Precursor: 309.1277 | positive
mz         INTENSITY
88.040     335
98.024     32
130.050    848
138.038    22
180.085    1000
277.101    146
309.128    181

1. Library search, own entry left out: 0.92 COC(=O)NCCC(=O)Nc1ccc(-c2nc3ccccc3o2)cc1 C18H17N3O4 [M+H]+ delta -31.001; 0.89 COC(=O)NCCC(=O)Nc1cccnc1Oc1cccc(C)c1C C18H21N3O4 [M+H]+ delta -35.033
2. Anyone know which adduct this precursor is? [M+H]+
3. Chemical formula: C15H20N2O3S
4. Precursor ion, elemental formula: C15H21N2O3S+
5. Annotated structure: COC(=O)NCCC(=O)N1CCC(C)Sc2ccccc21
6. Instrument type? Bruker timsTOF Pro 2
7. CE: 20 eV
8. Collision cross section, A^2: 168.9
